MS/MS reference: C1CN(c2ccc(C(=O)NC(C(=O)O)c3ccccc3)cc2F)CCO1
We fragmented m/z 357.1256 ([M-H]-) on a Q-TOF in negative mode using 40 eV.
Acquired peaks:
strong (>30%): 180.0820
medium (5-30%): 160.0759 91.0184 91.0214 104.0508 [C7H6N-] 130.0648 132.0462 160.0811
CCS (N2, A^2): 197.0
